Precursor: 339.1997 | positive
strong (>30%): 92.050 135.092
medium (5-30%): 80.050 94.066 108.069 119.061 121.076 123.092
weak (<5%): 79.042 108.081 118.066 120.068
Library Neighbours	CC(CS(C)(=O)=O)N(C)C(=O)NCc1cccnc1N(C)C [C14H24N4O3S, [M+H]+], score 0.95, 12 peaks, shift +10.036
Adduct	[M+H]+
Candidate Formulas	C17H24F2N4O (+1.8 ppm), C16H29ClF2N2O (-3.6 ppm), C18H33Cl2F (-5.7 ppm); 29 CHNOPSFCl formulas within 10 ppm
Formula	C17H24F2N4O
Fragments	135.092 C8H11N2+; 108.069 C6H8N2+; 92.050 C6H6N+
Smiles	CN(C)c1ncccc1CNC(=O)NC1CCC2(CC1)CC2(F)F
Instrument	Bruker timsTOF Pro 2
Collision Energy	60 eV
Ccs	186.4
